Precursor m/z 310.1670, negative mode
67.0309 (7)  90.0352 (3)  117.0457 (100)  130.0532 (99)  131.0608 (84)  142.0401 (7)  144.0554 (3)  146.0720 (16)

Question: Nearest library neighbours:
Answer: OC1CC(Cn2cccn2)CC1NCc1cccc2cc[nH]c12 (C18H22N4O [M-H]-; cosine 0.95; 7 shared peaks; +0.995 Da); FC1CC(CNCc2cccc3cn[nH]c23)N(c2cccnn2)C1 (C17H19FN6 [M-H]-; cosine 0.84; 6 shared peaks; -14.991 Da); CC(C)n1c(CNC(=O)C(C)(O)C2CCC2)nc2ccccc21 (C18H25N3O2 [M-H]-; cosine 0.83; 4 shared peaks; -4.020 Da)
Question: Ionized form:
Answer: [M-H]-
Question: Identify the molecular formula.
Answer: C17H21N5O
Question: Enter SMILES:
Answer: OC1CC(Cn2cccn2)CC1NCc1cccc2cn[nH]c12
Question: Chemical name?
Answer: rac-(1R,2R)-2-{[(1H-indazol-7-yl)methyl]amino}-4-[(1H-pyrazol-1-yl)methyl]cyclopentan-1-ol
Question: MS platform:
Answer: Bruker timsTOF Pro 2
Question: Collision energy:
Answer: 60 eV
Question: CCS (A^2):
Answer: 174.5
